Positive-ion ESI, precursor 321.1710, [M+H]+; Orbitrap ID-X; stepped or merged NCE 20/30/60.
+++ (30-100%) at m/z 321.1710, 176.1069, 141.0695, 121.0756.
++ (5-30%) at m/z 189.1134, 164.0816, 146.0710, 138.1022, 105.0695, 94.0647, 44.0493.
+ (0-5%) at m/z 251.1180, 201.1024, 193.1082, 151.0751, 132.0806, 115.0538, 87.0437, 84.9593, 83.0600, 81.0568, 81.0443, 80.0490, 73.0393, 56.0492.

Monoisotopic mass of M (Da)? 320.1637
Elemental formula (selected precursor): C19H21N4O+
Which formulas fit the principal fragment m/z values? 164.0816 C8H10N3O+, 141.0695 C11H9+, 121.0756 C7H9N2+
What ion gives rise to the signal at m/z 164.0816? C8H10N3O+
What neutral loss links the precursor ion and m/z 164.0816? C11H11N
Composition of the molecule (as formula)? C19H20N4O
Calculate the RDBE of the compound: 12
Which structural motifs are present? urea; benzene ring; pyrazole
Assigned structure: c1cnn2c1CC(NC(=O)NCc1cccc3ccccc13)CC2
